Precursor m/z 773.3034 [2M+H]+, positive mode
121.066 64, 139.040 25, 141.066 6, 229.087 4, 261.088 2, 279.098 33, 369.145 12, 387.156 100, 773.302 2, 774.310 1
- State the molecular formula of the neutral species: C20H22N2O6
- What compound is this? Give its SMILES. o1c(CNC(=O)C2CC(=O)N(Cc3ccc(OC)cc3)C2)cc(C(=O)O)c1C
- MS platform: Bruker timsTOF Pro 2
- Collision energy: 20/40/60 eV combined
- CCS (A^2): 264.8
